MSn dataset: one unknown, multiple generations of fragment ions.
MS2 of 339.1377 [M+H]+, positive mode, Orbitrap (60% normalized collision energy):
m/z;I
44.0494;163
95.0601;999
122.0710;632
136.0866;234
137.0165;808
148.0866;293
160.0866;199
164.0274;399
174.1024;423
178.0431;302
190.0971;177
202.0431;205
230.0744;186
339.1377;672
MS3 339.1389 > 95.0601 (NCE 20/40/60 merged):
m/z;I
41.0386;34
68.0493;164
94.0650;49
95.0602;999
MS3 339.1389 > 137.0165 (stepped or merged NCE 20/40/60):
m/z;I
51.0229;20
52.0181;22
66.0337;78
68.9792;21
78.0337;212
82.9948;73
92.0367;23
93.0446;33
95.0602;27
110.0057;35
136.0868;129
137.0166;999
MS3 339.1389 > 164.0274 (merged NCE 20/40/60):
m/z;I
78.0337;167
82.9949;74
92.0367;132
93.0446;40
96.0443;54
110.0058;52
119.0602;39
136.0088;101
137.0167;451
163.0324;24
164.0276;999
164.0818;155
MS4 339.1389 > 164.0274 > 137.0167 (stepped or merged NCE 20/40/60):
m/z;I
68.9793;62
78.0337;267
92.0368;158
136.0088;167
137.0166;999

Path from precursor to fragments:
C17H19N6S+ -(C12H12N4S)-> C5H7N2+
C17H19N6S+ -(C11H14N4)-> C6H5N2S+
C17H19N6S+ -(C10H13N3)-> C7H6N3S+ -(CHN)-> C6H5N2S+
1. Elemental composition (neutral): C17H18N6S
2. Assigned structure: Cc1cncnc1N1CC2CN(c3nc4cnccc4s3)CC2C1
